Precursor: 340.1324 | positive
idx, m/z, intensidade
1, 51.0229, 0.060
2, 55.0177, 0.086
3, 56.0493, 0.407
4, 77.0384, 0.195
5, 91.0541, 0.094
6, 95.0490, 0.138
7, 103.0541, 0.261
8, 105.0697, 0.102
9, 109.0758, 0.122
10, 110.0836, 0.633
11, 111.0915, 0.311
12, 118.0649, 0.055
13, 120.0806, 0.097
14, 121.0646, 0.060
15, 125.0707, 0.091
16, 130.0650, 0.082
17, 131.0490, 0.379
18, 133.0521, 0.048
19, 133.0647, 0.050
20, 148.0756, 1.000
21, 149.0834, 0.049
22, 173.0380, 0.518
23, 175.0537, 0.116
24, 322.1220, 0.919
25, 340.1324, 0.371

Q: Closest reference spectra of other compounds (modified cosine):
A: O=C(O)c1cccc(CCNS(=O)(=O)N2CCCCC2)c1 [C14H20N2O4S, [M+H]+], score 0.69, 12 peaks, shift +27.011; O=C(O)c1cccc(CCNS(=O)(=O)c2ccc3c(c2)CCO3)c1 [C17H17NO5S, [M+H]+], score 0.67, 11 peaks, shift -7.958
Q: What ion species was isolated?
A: [M+H]+
Q: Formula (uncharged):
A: C15H21N3O4S
Q: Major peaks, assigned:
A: 322.1220 C15H20N3O3S+, 173.0380 C6H9N2O2S+, 148.0756 C9H10NO+, 131.0490 C9H7O+, 111.0915 C6H11N2+, 110.0836 C6H10N2+, 103.0541 C8H7+, 56.0493 C3H6N+
Q: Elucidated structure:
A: Cc1nn(C)c(C)c1S(=O)(=O)NCC1(O)CCCc2occc21
Q: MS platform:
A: Orbitrap ID-X, MSn scans merged into one pseudo-MS2
Q: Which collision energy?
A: merged NCE 15/20/40/60
